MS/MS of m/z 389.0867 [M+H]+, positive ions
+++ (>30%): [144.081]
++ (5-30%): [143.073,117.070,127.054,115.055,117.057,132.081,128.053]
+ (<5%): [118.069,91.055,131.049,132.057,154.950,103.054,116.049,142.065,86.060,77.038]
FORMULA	C19H21BrN2O2
SMILES	OC(CNCCc1c[nH]c2ccccc12)COc1cccc(Br)c1
INSTRUMENT	Bruker timsTOF Pro 2
COLLISION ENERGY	60 eV
CCS	178.8
